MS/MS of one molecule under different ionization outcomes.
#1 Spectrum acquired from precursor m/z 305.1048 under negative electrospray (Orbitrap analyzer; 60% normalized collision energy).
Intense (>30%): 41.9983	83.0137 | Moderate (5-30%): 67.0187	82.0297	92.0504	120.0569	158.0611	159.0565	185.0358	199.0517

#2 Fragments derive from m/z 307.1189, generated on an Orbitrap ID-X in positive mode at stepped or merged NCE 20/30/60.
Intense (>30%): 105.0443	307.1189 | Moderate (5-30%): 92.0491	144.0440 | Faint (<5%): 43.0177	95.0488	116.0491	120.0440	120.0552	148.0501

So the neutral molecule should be 306.1121 from 305.1048 as [M-H]-, 306.1116 from 307.1189 as [M+H]+.
Determine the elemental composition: C17H14N4O2. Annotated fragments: from the [M-H]- precursor, 199.0517 C11H7N2O2-; 120.0569 C6H6N3-; 82.0297 C4H4NO-; 67.0187 C4H3O-; 41.9983 CNO-. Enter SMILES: Cc1onc(-c2ccccc2)c1C(=O)NN=Cc1ccncc1. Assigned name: 5-methyl-3-phenyl-N'-(4-pyridinylmethylene)-4-isoxazolecarbohydrazide.
